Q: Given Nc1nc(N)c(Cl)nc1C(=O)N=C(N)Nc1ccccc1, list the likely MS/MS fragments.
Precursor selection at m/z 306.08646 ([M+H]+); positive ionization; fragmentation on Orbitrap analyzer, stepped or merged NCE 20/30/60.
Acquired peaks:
strong (>30%): 189.01761 136.08695 [C7H10N3+] 119.06030 [C7H7N2+]
medium (5-30%): 306.08703 [C12H13ClN7O+] 171.00709 [C5H4ClN4O+] 161.02260 116.00093 94.06498 [C6H8N+]
